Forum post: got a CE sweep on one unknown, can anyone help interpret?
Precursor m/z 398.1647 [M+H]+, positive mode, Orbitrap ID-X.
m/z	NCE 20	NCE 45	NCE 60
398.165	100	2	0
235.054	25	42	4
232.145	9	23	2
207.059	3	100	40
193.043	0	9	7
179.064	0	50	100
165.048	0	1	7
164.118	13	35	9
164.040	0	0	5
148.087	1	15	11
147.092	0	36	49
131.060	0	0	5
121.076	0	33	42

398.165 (C20H24N5O2S+) dominates at low energy and 179.064 (C9H11N2S+) at high energy.
What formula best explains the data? C20H23N5O2S
Structure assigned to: 1-{4-OXO-4-[4-(PYRIDIN-2-YL)PIPERAZIN-1-YL]BUTYL}-1H,2H,3H-PYRIDO[2,3-B][1,4]THIAZIN-2-ONE
Which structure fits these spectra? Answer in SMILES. O=C(CCCN1C(=O)CSc2ncccc21)N1CCN(c2ccccn2)CC1
